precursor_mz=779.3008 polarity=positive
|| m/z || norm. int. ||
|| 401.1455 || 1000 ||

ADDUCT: [2M+Na]+
FORMULA: C20H21F3N2O2
INSTRUMENT: Bruker timsTOF Pro 2
COLLISION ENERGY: 40 eV
CCS: 268.8
